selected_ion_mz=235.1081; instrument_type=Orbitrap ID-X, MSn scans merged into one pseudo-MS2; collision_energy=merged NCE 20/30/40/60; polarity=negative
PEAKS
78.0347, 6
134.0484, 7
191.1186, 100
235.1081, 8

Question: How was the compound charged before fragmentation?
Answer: [M-H]-
Question: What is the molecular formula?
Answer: C12H16N2O3
Question: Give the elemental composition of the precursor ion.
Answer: C12H15N2O3-
Question: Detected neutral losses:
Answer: CO2 (carbon dioxide) to 191.1186
Question: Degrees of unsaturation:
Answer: 6
Question: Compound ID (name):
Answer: 6-[(2,2-dimethylpropyl)carbamoyl]pyridine-3-carboxylic acid
Question: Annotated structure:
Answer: CC(C)(C)CNC(=O)c1ccc(C(=O)O)cn1
